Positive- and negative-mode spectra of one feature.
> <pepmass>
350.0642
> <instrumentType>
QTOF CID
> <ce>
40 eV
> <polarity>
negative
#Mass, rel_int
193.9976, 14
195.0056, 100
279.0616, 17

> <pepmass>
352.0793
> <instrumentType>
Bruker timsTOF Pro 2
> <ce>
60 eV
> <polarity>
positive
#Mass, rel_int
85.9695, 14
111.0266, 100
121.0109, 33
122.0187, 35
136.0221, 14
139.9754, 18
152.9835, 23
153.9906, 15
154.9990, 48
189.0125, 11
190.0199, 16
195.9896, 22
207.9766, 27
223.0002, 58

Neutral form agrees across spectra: 351.0715 from 350.0642 as [M-H]-, 351.0720 from 352.0793 as [M+H]+.
Question: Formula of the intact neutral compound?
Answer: C15H17N3O3S2
Question: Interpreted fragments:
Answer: from the [M-H]- precursor, 195.0056 C8H7N2S2-, 193.9976 C8H6N2S2-
Question: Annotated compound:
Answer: N-[4-(5-methylthiophen-2-yl)-1,3-thiazol-2-yl]-N'-[(oxolan-2-yl)methyl]ethanediamide
Question: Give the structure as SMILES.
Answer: Cc1ccc(-c2csc(NC(=O)C(=O)NCC3CCCO3)n2)s1
